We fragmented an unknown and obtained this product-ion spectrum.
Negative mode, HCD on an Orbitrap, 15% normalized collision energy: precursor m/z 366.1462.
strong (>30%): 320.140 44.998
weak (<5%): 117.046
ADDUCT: [M+HCOO]-
NEUTRAL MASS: 321.1477
PRECURSOR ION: C20H20N3O4-
NEUTRAL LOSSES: CH2O2 (formic acid from the adduct) to 320.140
FORMULA: C19H19N3O2
SMILES: O=C(Cn1cnc2ccccc21)NCC1Cc2ccccc2CO1
